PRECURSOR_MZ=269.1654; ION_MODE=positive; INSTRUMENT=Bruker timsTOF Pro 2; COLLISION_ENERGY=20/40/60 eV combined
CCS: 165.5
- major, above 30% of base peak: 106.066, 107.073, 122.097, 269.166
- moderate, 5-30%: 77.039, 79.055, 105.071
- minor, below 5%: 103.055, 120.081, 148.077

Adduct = [M+H-2H2O]+
Neutral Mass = 304.1787
Formula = C17H24N2O3
Fragments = 148.077 C9H10NO+, 122.097 C8H12N+, 107.073 C7H9N+, 106.066 C7H8N+, 105.071 C8H9+, 103.055 C8H7+, 79.055 C6H7+, 77.039 C6H5+
Groups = ester, methoxy, secondary amine, tertiary amine, benzene ring, piperidine
Name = methyl 2-{4-[(3,4-dihydro-2H-1-benzopyran-4-yl)amino]piperidin-1-yl}acetate
Smiles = COC(=O)CN1CCC(NC2CCOc3ccccc32)CC1
